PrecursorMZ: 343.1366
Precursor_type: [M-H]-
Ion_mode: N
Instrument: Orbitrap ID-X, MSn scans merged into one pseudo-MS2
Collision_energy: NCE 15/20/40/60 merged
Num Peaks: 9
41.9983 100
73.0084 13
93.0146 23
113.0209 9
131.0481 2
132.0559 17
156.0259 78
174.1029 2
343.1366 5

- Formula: C18H18F2N4O
- Major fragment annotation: 132.0559 C7H6N3-; 113.0209 C6H3F2-; 93.0146 C6H2F-; 73.0084 C6H-; 41.9983 CNO-
- Which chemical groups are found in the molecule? amide; benzene ring; pyridine; imidazole; aryl fluoride
- In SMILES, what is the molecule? c1c(F)cc(F)cc1C(=O)NCCc1nc2cccnc2n1CCC
- Any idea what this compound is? 3,5-DIFLUORO-N-(2-{3-PROPYL-3H-IMIDAZO[4,5-B]PYRIDIN-2-YL}ETHYL)BENZAMIDE
